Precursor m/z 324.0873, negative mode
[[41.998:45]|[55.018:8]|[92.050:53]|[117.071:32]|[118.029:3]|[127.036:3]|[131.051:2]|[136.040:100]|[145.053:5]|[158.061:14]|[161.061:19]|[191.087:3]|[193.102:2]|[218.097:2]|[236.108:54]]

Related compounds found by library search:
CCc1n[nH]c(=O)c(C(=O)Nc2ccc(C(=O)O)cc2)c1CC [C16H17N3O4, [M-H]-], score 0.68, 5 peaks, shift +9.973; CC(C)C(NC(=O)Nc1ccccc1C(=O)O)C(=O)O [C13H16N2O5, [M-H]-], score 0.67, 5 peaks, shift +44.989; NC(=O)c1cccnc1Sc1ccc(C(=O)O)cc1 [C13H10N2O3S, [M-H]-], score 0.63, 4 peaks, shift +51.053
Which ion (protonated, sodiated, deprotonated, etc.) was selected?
[M-H]-
Enter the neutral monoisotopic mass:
325.0950
Possible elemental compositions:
C18H15NO5 (-1.4 ppm), C13H24ClNO2S2 (+2.7 ppm), C11H12FN7O4 (+3.4 ppm), C8H17Cl2N9O (+3.9 ppm), C9H14F3N7OS (+4.0 ppm); 32 CHNOPSFCl formulas within 5 ppm
Anyone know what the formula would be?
C18H15NO5
Which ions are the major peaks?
236.108 C16H14NO-, 136.040 C7H6NO2-, 92.050 C6H6N-
Enter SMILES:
CC1(C(=O)Nc2ccccc2C(=O)O)Cc2ccccc2C(=O)O1
Which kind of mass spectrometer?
Orbitrap ID-X
Collision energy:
NCE 45%
